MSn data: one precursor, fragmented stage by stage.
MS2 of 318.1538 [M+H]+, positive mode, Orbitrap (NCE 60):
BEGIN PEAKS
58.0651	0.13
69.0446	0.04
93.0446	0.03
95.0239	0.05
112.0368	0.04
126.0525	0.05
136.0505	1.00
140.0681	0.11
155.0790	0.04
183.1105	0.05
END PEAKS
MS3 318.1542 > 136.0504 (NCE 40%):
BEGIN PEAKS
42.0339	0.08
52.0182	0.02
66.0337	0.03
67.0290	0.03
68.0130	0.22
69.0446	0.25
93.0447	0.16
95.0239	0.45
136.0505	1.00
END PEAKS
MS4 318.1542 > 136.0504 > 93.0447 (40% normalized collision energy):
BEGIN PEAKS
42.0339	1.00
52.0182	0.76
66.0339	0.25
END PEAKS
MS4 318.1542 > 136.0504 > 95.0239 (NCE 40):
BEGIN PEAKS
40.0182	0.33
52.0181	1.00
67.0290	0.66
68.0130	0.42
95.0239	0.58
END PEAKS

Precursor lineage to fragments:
C13H19F3N5O+ -(C7H13F3N2)-> C6H6N3O+ -(CHNO)-> C5H5N2+
C13H19F3N5O+ -(C7H13F3N2)-> C6H6N3O+ -(C2H3N)-> C4H3N2O+
Predicted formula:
C13H18F3N5O
Structural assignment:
Cc1nccc(NC(=O)N2CCCN(CC(F)(F)F)CC2)n1
